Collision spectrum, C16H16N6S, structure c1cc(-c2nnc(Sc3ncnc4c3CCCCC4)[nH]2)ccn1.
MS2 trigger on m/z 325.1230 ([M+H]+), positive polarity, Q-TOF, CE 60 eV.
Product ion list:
m/z 79.0424:26%[C5H5N+]  105.0451:100%[C6H5N2+]  118.0529:12%[C7H6N2+]  123.0141:39%[C6H5NS+]  144.0561:8%  150.0249:10%[C7H6N2S+]  163.0329:11%[C8H7N2S+]  172.0628:7%  210.0961:9%  235.0982:14%  236.1081:8%  265.1454:15%.
